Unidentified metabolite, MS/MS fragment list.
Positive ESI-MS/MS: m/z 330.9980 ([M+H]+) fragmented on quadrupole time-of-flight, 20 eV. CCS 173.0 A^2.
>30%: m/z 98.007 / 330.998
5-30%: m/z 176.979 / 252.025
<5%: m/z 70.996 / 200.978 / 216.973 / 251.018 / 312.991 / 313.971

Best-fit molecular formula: C12H11ClN2O3S2
Proposed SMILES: O=S(=O)(NCc1cscn1)c1cc(Cl)cc2c1OCC2
